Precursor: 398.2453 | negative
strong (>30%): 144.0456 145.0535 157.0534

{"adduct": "[M-H]-", "formula": "C23H33N3O3", "precursor_ion": "C23H32N3O3-", "fragments": "157.0534 C10H7NO-, 145.0535 C9H7NO-, 144.0456 C9H6NO-", "groups": "urea, benzene ring, indole, piperidine", "smiles": "CCOc1cccc2[nH]cc(CCNC(=O)N3CCC(OC4CCCC4)CC3)c12", "instrument": "Bruker timsTOF Pro 2", "collision_energy": "60 eV", "ccs": "199.9"}
